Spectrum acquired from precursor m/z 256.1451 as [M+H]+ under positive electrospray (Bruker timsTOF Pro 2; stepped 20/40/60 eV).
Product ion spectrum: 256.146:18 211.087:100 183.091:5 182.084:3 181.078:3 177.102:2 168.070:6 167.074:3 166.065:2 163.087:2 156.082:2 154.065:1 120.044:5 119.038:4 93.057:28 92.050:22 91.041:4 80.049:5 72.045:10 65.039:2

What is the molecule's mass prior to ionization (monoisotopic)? 255.1372
Which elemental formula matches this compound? C15H17N3O
RDBE: 9
What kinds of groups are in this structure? amide, aniline nitrogen, benzene ring, pyridine
Putative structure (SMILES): CN(C)C(=O)c1ccc(NCc2ccncc2)cc1
